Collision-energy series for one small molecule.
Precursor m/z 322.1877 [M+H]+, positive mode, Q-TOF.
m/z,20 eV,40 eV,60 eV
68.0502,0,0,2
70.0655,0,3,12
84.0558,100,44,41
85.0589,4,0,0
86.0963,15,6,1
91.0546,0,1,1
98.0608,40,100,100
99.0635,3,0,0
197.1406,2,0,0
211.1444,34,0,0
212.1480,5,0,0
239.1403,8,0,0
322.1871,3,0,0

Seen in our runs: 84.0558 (C3H6N3+) tops the low-energy scan, 98.0608 (C5H8NO+) tops the high-energy scan.
{"fragments": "211.1444 C11H19N2O2+; 98.0608 C5H8NO+; 86.0963 C5H12N+; 84.0558 C3H6N3+; 70.0655 C4H8N+", "formula": "C15H23N5O3", "smiles": "CC(C)CC(NC(=O)C1CCC(=O)N1C)C(=O)Nc1cc[nH]n1", "name": "4-methyl-2-[(1-methyl-5-oxopyrrolidin-2-yl)formamido]-N-(1H-pyrazol-3-yl)pentanamide"}
